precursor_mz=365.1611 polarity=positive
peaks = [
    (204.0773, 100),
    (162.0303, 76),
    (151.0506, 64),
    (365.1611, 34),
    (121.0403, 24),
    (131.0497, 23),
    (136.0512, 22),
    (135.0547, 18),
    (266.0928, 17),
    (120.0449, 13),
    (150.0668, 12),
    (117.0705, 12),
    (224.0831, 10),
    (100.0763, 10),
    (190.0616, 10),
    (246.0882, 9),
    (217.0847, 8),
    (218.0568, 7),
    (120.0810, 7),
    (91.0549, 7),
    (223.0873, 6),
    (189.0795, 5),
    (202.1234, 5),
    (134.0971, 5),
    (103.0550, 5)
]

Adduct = [M+H]+
Neutral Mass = 364.1535
Candidate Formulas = C20H20N4O3 (+0.8 ppm), C15H20F4N4O2 (+4.4 ppm), C16H28O7S (-4.8 ppm), C12H24F4N4O2S (-4.9 ppm); 81 CHNOPSFCl formulas within 10 ppm
Formula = C20H20N4O3
Groups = lactam; methoxy; benzene ring; pyridine
Smiles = COc1cnccc1-c1noc(C2CCC(=O)N(C)C2c2ccccc2)n1
Instrument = Bruker timsTOF Pro 2
Collision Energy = 40 eV
Ccs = 193.7
